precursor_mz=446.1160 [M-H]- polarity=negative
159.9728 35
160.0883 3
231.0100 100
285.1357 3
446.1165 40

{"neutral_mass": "447.1229", "candidate_formulas": "C21H23Cl2N5O2 (+0.9 ppm), C13H26N3O12P (-4.8 ppm), C19H16F3N7O3 (-7.6 ppm), C15H14F5N9O2 (+9.4 ppm); 266 CHNOPSFCl formulas within 10 ppm", "formula": "C21H23Cl2N5O2", "fragments": "231.0100 C9H9Cl2N2O-; 159.9728 C6H4Cl2N-", "smiles": "Cc1cc2nc(C)c(CCC(=O)N(C)CC(=O)Nc3ccc(Cl)c(Cl)c3)c(C)n2n1", "name": "N-{[(3,4-dichlorophenyl)carbamoyl]methyl}-N-methyl-3-{2,5,7-trimethylpyrazolo[1,5-a]pyrimidin-6-yl}propanamide", "instrument": "Bruker timsTOF Pro 2", "collision_energy": "20/40/60 eV combined", "ccs": "210.1"}
